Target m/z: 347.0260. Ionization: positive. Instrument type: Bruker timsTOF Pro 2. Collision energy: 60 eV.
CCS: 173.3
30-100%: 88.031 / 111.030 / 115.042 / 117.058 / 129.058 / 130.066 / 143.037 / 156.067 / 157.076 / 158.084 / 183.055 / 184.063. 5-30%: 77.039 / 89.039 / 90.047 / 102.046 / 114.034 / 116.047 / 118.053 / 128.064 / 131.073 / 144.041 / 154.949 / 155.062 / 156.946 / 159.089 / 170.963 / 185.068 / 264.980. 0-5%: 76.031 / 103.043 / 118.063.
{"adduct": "[M+H]+", "formula": "C13H11BrN6O", "smiles": "c1cc(-n2nc(C(=O)Nc3nnc[nH]3)cc2C)ccc1Br"}
